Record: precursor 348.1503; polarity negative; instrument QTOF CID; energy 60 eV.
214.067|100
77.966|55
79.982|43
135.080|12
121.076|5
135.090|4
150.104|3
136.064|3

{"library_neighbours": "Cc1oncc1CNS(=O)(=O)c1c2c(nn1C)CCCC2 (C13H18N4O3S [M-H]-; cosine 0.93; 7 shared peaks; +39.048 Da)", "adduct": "[M-H]-", "neutral_mass": "349.1572", "formula": "C16H23N5O2S", "fragments": "150.104 C8H12N3-; 121.076 C7H9N2-; 79.982 H2NO2S-; 77.966 NO2S-", "smiles": "Cn1nc2c(c1S(=O)(=O)NCc1cnn3c1CCCC3)CCCC2"}
